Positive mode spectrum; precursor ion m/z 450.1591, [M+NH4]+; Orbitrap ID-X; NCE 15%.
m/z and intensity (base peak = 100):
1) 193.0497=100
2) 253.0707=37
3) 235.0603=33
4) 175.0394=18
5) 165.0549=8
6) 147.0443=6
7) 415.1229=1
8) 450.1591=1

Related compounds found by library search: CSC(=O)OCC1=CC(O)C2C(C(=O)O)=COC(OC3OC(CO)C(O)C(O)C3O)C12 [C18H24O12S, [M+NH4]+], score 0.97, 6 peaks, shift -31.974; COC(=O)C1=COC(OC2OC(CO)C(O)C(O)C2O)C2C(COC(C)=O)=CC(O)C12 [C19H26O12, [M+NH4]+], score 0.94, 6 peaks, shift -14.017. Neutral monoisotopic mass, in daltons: 432.1268. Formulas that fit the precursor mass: C18H24O12 (-3.5 ppm), C14H29ClN4O5S2 (-3.5 ppm), C18H15F3N8O2 (-4.0 ppm); 123 CHNOPSFCl formulas within 5 ppm. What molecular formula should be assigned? C18H24O12. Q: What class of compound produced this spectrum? Terpene glycosides. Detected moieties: carboxylic acid, ester, alcohol, glycoside. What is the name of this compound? Asperulosidic acid. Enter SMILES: CC(=O)OCC1=CC(O)C2C(C(=O)O)=COC(OC3OC(CO)C(O)C(O)C3O)C12. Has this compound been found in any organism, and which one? Morinda citrifolia, Morinda elliptica, Morinda coreia, Galium mollugo and others.
